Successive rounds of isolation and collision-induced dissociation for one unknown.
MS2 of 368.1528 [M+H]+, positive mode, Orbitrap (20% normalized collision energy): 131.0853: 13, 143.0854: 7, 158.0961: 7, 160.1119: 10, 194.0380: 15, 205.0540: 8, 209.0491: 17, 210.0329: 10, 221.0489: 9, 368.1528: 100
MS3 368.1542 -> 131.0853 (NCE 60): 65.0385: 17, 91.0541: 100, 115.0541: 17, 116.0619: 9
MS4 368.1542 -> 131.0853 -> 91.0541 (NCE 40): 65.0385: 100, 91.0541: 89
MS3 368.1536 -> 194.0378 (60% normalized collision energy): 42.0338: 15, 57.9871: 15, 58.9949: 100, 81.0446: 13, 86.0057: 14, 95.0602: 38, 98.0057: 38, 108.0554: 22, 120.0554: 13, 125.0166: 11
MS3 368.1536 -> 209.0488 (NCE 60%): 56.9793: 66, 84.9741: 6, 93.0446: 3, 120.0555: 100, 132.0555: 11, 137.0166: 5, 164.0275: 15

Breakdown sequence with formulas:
C19H22N5OS+ -(C9H11N5OS)-> C10H11+ -(C3H4)-> C7H7+
C19H22N5OS+ -(C11H14N2)-> C8H8N3OS+
C19H22N5OS+ -(C11H13N)-> C8H9N4OS+
1. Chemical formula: C19H21N5OS
2. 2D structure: Cn1cc(-c2nc(C(=O)N3CC(CN)C(c4ccccc4)C3)cs2)cn1
